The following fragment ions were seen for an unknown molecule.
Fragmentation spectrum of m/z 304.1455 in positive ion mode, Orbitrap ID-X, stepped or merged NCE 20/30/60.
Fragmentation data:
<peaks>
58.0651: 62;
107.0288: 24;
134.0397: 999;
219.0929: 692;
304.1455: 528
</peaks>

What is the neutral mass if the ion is [M+H]+? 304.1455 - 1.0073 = 303.1382 Da.
Formula: C16H18FN3O2, -0.3 ppm, RDBE 9 (one of 15 candidates at 5 ppm).
With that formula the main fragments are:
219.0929 C12H12FN2O+, loss of C4H7NO
134.0397 C8H5FN+, loss of C8H14N2O2
58.0651 C3H8N+, loss of C13H11FN2O2
These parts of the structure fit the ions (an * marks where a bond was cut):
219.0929 *C1CN(Cc2ccc(C#N)cc2F)CCO1
134.0397 *Cc1ccc(C#N)cc1F
58.0651 *NC1CC1
Compound: N#Cc1ccc(CN2CCOC(C(=O)NC3CC3)C2)c(F)c1; Formula: C16H18FN3O2
